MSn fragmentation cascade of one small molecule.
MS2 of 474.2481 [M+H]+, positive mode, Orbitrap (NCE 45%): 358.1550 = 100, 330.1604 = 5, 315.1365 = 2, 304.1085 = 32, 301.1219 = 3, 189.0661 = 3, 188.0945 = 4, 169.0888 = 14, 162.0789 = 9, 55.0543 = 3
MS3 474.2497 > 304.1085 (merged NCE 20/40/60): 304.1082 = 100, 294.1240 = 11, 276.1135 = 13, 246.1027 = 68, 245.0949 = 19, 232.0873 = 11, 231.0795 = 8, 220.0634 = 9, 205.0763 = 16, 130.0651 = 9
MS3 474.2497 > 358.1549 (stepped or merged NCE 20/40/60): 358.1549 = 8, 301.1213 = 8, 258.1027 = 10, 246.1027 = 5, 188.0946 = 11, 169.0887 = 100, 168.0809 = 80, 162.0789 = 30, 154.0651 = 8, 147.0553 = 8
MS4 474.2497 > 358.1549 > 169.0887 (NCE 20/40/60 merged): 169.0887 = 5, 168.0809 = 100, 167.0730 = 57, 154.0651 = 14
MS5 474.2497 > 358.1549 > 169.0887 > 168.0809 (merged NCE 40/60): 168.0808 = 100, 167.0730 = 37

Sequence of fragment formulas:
C27H32N5O3+ -(C9H18N2O)-> C18H14N3O2+
C27H32N5O3+ -(C5H12N2O)-> C22H20N3O2+ -(C10H9N2O2)-> C12H11N+ -(H)-> C12H10N+
FORMULA: C27H31N5O3
SMILES: COc1cc(C(=O)N2CCC(O)C(N)C2)cc2nc(-c3cc4ccccc4n3CC3CC3)n(C)c12
